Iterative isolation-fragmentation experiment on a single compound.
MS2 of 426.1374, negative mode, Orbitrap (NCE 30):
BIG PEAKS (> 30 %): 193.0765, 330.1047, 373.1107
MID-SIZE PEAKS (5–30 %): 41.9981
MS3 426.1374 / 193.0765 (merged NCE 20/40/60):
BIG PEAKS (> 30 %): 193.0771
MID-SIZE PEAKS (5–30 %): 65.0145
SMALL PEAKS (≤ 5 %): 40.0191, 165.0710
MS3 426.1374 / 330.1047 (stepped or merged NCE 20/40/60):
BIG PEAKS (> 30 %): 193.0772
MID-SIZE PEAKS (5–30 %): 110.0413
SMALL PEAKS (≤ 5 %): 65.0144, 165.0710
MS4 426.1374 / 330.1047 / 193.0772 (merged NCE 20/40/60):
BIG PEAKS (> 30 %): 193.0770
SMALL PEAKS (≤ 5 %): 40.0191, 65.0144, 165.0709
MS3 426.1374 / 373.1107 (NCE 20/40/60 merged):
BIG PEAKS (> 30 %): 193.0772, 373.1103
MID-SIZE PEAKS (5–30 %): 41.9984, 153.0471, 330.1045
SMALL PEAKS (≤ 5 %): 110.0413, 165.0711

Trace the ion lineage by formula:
C24H17FN5O2-, minus C11H8FN3O2 gives C13H9N2-
C24H17FN5O2-, minus C4H4N2O gives C20H13FN3O-, minus C7H4FNO gives C13H9N2-
C24H17FN5O2-, minus C3H3N gives C21H14FN4O2-
Adduct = [M-H]-
Formula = C24H18FN5O2
Smiles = N#CCCn1cc(C(=O)Nc2ccc(F)c(C(N)=O)c2)c(-c2cccc3ccccc23)n1
